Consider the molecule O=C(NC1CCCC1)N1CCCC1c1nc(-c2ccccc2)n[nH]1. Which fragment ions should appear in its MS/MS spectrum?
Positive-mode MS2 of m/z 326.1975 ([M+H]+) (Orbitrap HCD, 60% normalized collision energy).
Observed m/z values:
dominant at m/z 70.0647 [C4H8N+]	146.0710 [C8H8N3+].
intermediate at m/z 198.1025 [C12H12N3+].
minor at m/z 95.0600 [C5H7N2+]	104.0491	196.0869 [C12H10N3+].
